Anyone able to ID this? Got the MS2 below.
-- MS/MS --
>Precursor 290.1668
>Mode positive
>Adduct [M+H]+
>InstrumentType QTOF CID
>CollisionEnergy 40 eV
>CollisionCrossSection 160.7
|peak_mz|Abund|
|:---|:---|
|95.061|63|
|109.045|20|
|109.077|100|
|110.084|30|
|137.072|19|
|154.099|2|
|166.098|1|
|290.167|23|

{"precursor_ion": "C16H21FN3O+", "diagnostic_ions": "109.045 = fluorobenzyl", "formula": "C16H20FN3O", "groups": "amide; benzene ring; imidazole; aryl fluoride", "smiles": "CC(CNC(=O)CCc1cncn1C)c1ccc(F)cc1", "name": "N-[2-(4-fluorophenyl)propyl]-3-(1-methyl-1H-imidazol-5-yl)propanamide"}
